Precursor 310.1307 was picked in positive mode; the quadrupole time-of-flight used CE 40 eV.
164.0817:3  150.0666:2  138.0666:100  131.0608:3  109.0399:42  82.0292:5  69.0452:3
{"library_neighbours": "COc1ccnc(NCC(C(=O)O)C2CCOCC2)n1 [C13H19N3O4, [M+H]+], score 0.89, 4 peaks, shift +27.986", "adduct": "[M+H]+", "formula": "C16H15N5O2", "fragments": "138.0666 C6H8N3O+; 109.0399 C5H5N2O+; 69.0452 C3H5N2+", "smiles": "COc1ccnc(N2CC(c3nc(-c4ccccc4)no3)C2)n1"}
